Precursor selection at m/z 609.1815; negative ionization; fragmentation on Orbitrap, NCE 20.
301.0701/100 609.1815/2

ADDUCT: [M-H]-
FORMULA: C28H34O15
CLASS: Phenylpropanoids and polyketides > Flavonoids > Flavonoid glycosides
NP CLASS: Shikimates and Phenylpropanoids > Flavonoids
NAME: hesperidin
SMILES: c1(O)cc(C2CC(=O)c3c(O)cc(OC4OC(COC5OC(C)C(O)C(O)C5O)C(O)C(O)C4O)cc3O2)ccc1OC
MAIN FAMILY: Rutaceae
